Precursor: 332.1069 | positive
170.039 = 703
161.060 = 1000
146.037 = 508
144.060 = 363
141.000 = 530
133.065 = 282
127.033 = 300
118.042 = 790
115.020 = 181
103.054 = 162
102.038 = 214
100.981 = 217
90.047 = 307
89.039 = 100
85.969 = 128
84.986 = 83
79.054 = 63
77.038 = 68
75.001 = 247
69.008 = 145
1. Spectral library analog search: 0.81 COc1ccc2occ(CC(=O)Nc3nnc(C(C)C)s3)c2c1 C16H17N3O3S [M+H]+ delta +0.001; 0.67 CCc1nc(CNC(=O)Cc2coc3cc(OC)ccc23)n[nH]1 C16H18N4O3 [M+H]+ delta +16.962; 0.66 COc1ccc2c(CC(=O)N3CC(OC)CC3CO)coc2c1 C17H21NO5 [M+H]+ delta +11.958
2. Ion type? [M+H]+
3. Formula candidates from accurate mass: C11H20F3N3OS2 (-1.1 ppm), C16H17N3O3S (+1.7 ppm), C16H20ClF2NS (+7.0 ppm), C14H16F3N3OS (+9.1 ppm); 67 CHNOPSFCl formulas within 10 ppm
4. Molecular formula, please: C16H17N3O3S
5. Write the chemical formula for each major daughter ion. 170.039 C6H8N3OS+; 161.060 C10H9O2+; 144.060 C5H10N3S+; 127.033 C5H7N2S+; 90.047 C7H6+
6. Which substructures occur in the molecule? amide, methoxy, benzene ring, furan
7. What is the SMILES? CCCc1nnc(NC(=O)Cc2coc3ccc(OC)cc23)s1
8. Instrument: Bruker timsTOF Pro 2
9. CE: 60 eV
10. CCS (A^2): 180.4
